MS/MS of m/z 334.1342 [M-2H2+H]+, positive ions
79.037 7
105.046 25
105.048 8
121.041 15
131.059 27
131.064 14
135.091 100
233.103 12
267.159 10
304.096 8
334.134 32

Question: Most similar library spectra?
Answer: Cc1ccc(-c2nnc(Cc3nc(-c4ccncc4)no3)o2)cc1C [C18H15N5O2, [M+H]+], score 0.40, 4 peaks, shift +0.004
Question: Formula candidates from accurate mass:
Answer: C16H29Cl2NO2 (+2.0 ppm), C20H20FN3O (-2.4 ppm), C15H23N5O2S (+2.9 ppm), C12H22ClF2N7 (-3.3 ppm), C18H25FNO2P (-7.3 ppm); 37 CHNOPSFCl formulas within 10 ppm
Question: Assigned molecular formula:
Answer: C15H23N5O2S
Question: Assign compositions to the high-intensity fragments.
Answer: 135.091 C8H11N2+, 131.059 C8H7N2+, 105.046 C6H5N2+
Question: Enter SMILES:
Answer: CC(C)n1cnc(S(=O)(=O)N(C)Cc2cn3c(n2)CCCC3)c1
Question: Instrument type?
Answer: Bruker timsTOF Pro 2
Question: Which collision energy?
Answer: stepped 20/40/60 eV
Question: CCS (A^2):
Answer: 175.8
